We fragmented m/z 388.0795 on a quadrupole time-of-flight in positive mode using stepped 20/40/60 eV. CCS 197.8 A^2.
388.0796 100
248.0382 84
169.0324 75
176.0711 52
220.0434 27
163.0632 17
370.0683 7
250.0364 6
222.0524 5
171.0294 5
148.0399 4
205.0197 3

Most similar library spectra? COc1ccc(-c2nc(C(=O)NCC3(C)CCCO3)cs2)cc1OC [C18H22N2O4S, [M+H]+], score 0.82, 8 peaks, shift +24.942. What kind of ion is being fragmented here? [M+H]+. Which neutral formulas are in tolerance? C20H12F3NO4 (+1.0 ppm), C14H14FN3O9 (+2.1 ppm), C18H17N3O3S2 (+2.8 ppm); 168 CHNOPSFCl formulas within 10 ppm. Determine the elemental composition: C18H17N3O3S2. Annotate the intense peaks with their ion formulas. 370.0683 C18H16N3O2S2+; 248.0382 C12H10NO3S+; 220.0434 C11H10NO2S+; 205.0197 C10H7NO2S+. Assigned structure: COc1ccc(-c2nc(C(=O)Nc3nc4c(s3)CCC4)cs2)cc1OC. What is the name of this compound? N-{4H,5H,6H-cyclopenta[d][1,3]thiazol-2-yl}-2-(3,4-dimethoxyphenyl)-1,3-thiazole-4-carboxamide.
